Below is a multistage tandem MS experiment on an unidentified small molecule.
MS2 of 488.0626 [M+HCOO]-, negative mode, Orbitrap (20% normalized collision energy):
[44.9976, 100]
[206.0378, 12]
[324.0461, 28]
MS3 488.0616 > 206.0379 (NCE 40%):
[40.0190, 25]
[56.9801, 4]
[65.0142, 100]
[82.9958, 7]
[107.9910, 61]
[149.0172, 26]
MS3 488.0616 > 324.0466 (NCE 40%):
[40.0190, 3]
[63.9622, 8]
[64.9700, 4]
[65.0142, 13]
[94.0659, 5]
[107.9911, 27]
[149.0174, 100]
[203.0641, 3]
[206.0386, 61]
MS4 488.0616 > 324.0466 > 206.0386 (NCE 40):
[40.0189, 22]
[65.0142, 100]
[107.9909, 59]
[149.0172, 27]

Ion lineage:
C18H22N3O7S3- -(C9H14O6S2)-> C9H8N3OS-
C18H22N3O7S3- -(C5H8O4S)-> C13H14N3O3S2- -(C4H6O2S)-> C9H8N3OS-
1. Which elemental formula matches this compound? C17H21N3O5S3
2. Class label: Organic acids and derivatives > Carboxylic acids and derivatives > Carboxylic acid derivatives
3. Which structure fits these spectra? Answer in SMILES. c1(-c2cccs2)cc(C(=O)N(C)C2CCS(=O)(=O)C2)nn1C1CCS(=O)(=O)C1
